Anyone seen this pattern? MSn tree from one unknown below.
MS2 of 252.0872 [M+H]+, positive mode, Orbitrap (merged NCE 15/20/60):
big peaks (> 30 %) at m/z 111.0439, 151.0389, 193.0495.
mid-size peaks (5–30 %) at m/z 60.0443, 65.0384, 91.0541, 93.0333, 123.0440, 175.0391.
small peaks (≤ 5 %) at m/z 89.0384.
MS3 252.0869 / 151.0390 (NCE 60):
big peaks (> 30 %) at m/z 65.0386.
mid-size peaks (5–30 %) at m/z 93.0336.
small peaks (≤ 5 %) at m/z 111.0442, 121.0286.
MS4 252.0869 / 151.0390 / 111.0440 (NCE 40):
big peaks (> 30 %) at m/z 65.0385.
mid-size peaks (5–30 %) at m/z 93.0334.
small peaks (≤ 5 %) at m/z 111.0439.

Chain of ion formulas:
C12H14NO5+, minus C4H7NO2 gives C8H7O3+, minus C2O gives C6H7O2+
Candidate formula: C12H13NO5. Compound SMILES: CC(=O)NC(CC(=O)O)c1ccc2c(c1)OCO2.
